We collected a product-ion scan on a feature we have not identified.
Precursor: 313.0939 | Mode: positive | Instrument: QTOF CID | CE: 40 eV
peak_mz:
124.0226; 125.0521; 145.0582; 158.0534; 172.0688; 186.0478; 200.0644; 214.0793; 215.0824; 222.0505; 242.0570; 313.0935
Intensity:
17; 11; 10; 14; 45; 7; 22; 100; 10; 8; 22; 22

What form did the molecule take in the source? [M+H]+. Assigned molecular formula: C13H14F2N4OS. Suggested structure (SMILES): Cc1csc(C2CN(c3cc(C(F)F)ncn3)CCO2)n1. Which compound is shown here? 4-[6-(difluoromethyl)pyrimidin-4-yl]-2-(4-methyl-1,3-thiazol-2-yl)morpholine.
